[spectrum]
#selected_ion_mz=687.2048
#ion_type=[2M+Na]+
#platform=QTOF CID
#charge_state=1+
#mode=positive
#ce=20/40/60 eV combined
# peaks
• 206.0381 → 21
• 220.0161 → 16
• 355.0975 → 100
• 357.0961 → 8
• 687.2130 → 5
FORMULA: C18H20O4S
FRAGMENTS: 355.0975 C18H20NaO4S+, 220.0161 C9H9NaO3S+, 206.0381 C9H11NaO2S+
SMILES: CCOc1ccccc1CS(=O)Cc1cccc2c1OCCO2
